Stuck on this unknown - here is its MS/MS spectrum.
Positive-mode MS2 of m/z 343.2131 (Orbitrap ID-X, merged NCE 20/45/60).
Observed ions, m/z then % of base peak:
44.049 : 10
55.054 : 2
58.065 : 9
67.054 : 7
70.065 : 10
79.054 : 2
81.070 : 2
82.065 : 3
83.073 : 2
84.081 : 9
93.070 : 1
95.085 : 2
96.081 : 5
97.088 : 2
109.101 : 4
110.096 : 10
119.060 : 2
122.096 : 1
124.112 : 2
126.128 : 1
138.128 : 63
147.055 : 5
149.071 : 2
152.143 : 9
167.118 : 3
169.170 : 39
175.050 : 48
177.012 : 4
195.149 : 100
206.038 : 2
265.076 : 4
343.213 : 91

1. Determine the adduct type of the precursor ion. [M+H]+
2. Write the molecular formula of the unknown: C19H26N4O2
3. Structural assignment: Cc1nc2c(NC(=O)N3CCCC4(CCN(C)CC4)C3)cccc2o1
